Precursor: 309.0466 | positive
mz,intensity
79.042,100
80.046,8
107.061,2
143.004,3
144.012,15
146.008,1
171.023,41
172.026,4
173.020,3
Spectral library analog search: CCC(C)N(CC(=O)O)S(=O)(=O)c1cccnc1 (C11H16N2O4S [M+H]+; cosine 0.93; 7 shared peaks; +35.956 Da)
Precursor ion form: [M+H]+
Possible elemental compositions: C7H13ClN8S2 (0.0 ppm), C14H13ClN2O2S (+2.3 ppm), C9H8ClF3N6O (-2.3 ppm), C12H9FN4O3S (+4.5 ppm), C7H7F3N8OS (-7.3 ppm); 88 CHNOPSFCl formulas within 10 ppm
Which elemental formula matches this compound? C14H13ClN2O2S
What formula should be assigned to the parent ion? C14H14ClN2O2S+
What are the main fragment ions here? 144.012 C5H6NO2S+; 79.042 C5H5N+
Molecular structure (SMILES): O=S(=O)(c1cccnc1)N1CCC1c1ccc(Cl)cc1
Instrument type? Bruker timsTOF Pro 2
Which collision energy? 40 eV
Collision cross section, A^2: 164.7
